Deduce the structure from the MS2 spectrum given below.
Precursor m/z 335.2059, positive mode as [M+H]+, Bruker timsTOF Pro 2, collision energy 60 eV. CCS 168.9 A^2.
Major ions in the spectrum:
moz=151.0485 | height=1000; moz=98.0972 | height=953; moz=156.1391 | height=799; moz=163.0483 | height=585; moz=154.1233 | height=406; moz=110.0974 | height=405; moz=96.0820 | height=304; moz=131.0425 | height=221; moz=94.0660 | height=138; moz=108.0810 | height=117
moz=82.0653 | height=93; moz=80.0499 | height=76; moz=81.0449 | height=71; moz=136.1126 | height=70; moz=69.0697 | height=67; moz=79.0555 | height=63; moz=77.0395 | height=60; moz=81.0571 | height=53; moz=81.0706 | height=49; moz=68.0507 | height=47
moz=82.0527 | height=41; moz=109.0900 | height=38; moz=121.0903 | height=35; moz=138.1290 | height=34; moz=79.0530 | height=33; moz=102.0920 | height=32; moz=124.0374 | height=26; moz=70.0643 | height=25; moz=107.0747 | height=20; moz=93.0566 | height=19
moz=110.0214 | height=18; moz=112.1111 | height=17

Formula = C15H25F3N4O
Smiles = CC(O)CN1CCC(CNCc2nccn2CC(F)(F)F)CC1
